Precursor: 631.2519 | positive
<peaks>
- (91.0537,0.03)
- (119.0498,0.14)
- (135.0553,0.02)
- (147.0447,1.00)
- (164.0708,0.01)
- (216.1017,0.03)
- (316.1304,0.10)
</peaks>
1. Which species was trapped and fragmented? [2M+H]+
2. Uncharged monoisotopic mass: 315.1219
3. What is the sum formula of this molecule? C16H17N3O4
4. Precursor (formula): C32H35N6O8+
5. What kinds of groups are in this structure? amide; benzene ring; pyrazole
6. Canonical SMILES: O=C(NC1COCC1Oc1cn[nH]c1)c1ccc2c(c1)COC2
7. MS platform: Bruker timsTOF Pro 2
8. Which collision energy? 60 eV
9. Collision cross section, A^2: 237.2
